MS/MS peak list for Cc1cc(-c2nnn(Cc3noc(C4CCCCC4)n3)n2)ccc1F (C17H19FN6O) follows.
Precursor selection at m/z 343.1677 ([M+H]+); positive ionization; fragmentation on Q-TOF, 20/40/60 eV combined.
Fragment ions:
83.0273;4
83.0855;9
95.0857;13
109.0450;10
134.0400;3
135.1051;6
136.0564;71
163.0670;3
165.1032;42
208.1199;18
300.1517;82
343.1681;100
Ion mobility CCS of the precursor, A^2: 184.6
